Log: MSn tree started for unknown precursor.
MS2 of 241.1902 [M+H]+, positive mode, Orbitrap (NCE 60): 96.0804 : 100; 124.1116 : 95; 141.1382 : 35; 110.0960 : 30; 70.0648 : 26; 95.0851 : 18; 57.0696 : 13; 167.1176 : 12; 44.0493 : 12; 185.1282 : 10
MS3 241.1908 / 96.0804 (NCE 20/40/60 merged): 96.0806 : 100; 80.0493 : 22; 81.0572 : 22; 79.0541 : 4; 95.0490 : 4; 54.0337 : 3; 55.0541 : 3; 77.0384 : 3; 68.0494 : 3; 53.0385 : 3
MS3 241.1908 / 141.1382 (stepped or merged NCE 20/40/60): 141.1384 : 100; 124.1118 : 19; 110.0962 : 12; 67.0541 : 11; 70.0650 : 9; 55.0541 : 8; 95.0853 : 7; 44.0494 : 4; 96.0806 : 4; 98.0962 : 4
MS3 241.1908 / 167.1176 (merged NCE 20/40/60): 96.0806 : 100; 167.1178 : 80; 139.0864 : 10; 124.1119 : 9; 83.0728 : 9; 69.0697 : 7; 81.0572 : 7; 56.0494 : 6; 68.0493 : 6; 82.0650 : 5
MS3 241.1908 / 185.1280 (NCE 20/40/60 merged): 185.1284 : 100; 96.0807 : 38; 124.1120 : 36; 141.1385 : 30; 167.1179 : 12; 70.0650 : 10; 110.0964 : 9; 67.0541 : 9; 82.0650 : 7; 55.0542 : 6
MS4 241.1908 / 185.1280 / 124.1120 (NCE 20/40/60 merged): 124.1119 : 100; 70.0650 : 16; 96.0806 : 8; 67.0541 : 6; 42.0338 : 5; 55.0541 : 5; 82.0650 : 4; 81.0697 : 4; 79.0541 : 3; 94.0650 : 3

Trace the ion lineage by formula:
C13H25N2O2+, minus C7H15NO2 gives C6H10N+
C13H25N2O2+, minus C5H8O2 gives C8H17N2+
C13H25N2O2+, minus C4H10O gives C9H15N2O+
C13H25N2O2+, minus C4H8 gives C9H17N2O2+, minus CH3NO2 gives C8H14N+
MolecularFormula: C13H24N2O2
In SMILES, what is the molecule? CC(C)(C)OC(=O)N1CCC2NCCCC2C1
